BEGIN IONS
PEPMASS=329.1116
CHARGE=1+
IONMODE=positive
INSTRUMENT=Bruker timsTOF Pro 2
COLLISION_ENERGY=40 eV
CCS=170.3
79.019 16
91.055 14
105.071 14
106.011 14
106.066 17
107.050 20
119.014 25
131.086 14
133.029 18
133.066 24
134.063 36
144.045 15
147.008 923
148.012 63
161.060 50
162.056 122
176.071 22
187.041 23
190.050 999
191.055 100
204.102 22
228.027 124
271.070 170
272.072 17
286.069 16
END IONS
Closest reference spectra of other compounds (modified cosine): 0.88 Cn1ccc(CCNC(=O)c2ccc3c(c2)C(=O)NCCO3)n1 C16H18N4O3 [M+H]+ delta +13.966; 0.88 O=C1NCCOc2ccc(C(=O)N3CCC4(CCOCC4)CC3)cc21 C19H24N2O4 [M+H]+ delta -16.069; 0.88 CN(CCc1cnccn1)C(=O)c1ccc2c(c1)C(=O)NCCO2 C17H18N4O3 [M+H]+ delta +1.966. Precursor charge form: [M+H]+. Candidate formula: C15H15F3N2O3. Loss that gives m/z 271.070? C3H6O. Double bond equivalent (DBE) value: 8. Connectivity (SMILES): C=CCN(CC(F)(F)F)C(=O)c1ccc2c(c1)C(=O)NCCO2.
